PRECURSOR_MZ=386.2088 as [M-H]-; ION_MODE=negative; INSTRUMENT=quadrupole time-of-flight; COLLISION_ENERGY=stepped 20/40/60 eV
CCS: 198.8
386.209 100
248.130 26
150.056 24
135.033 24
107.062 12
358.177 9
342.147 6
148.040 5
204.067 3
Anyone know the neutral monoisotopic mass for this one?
387.2158
Formulas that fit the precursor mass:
C21H29N3O4 (+0.7 ppm), C16H32F3N3O2S (-1.7 ppm), C15H35Cl2N5O2 (-1.8 ppm); 57 CHNOPSFCl formulas within 10 ppm
Top-ranked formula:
C21H29N3O4
Which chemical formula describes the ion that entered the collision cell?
C21H28N3O4-
SMILES:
C(C)Oc1ccc(CNC(=O)C2CCOC2c2ccnn2C(C)C)cc1OC
